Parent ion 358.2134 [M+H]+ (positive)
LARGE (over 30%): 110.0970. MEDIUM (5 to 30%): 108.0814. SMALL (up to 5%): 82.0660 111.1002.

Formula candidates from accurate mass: C20H27N3O3 (+2.5 ppm), C19H32ClNO3 (-2.7 ppm), C10H25F2N9O3 (+3.6 ppm), C16H31F3NO2P (+4.7 ppm), C18H26F3N3O (+9.3 ppm); 41 CHNOPSFCl formulas within 10 ppm
Write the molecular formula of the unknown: C20H27N3O3
Annotated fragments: 110.0970 C7H12N+, 108.0814 C7H10N+
Identify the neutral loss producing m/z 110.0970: C13H16N2O3
Groups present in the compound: amide; tertiary amine; benzene ring; morpholine; pyrrolidine
Best-matching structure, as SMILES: C(=O)(Cc1ccc(NC(=O)C23CCCN2CCC3)cc1)N1CCOCC1
MS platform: Bruker timsTOF Pro 2
Which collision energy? 60 eV
CCS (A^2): 201.9
